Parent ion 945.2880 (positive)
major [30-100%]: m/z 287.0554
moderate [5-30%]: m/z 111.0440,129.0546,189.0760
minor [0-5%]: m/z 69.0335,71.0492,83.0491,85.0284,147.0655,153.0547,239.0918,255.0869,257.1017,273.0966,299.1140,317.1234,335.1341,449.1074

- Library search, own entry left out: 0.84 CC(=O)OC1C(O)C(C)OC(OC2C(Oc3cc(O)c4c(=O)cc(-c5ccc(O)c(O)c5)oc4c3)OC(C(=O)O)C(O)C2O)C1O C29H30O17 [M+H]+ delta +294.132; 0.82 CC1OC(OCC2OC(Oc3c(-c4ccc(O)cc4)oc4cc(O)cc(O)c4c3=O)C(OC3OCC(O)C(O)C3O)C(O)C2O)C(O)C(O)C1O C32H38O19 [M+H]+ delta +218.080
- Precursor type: [M+H]+
- Formula: C41H52O25
- MS2 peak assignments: 449.1074 C21H21O11+, 189.0760 C8H13O5+, 129.0546 C6H9O3+, 111.0440 C6H7O2+, 85.0284 C4H5O2+
- Chemical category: Flavonoid glycosides
- Structural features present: ester; phenol; alcohol; glycoside; benzene ring
- Structure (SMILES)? CC(=O)OC1C(C)OC(OC2C(Oc3c(-c4ccc(O)cc4)oc4cc(OC5OC(CO)C(O)C(O)C5O)cc(O)c4c3=O)OC(COC3OC(C)C(O)C(O)C3O)C(O)C2O)C(O)C1O
- Instrument: Orbitrap ID-X
- CE: NCE 20%
